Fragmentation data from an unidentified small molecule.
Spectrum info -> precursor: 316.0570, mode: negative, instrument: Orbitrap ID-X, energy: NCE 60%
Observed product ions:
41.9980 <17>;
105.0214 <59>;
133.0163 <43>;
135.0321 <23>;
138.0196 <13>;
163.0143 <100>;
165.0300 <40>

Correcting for [M-H]-, the parent compound comes out at 316.0570 + 1.0073 = 317.0643 Da.
Mass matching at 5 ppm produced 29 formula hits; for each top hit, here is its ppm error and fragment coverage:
C12H13F2N3O3S -0.9 ppm, 100%
C9H12ClN7O4 +1.1 ppm, 100%
C14H11N3O6 -1.6 ppm, 100%
Candidate C14H11N3O6 preferred (-1.6 ppm, RDBE 11); candidates such as C9H12ClN7O4 achieve the same coverage only with more heteroatom kinds.
So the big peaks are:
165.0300 C7H5N2O3-, loss of C7H5NO3
163.0143 C7H3N2O3-, loss of C7H7NO3
135.0321 C7H5NO2-, loss of C7H5N2O4
133.0163 C7H3NO2-, loss of C7H7N2O4
105.0214 C6H3NO-, loss of C8H7N2O5
Cleavage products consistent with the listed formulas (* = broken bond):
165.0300 *N=Cc1ccc(O)c([N+](=O)[O-])c1
163.0143 *N=Cc1ccc(O)c([N+](=O)[O-])c1
Final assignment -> Neuraminidase-IN-1, C14H11N3O6, O=C(NN=Cc1ccc(O)c([N+](=O)[O-])c1)c1cc(O)cc(O)c1
